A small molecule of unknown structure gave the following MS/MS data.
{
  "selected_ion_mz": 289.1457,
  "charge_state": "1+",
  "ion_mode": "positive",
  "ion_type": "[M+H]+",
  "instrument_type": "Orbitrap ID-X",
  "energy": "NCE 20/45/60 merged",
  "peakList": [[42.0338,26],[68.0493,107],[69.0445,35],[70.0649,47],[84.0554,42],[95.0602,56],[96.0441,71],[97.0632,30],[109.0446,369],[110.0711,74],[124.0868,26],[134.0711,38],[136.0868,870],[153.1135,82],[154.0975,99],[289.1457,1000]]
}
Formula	C15H17FN4O
Smiles	Cc1nc2n(n1)CC(NC(=O)Cc1ccc(F)cc1)CC2
